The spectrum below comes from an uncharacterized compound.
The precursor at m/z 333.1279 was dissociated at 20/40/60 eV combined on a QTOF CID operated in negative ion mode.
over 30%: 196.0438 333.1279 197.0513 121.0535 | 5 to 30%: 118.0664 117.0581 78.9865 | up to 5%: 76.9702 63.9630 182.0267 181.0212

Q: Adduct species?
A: [M-H]-
Q: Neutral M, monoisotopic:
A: 334.1351
Q: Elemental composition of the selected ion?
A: C17H21N2O3S-
Q: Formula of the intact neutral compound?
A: C17H22N2O3S
Q: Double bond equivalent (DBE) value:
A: 8
Q: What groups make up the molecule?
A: methoxy; aniline nitrogen; sulfonamide; benzene ring
Q: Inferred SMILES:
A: COc1cc(C)ccc1NC(C)c1ccc(NS(C)(=O)=O)cc1
